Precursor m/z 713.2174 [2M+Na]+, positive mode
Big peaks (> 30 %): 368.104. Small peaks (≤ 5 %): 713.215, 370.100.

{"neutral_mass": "345.1132", "formula": "C19H20ClNO3", "instrument": "Bruker timsTOF Pro 2", "collision_energy": "20/40/60 eV combined", "ccs": "252.1"}
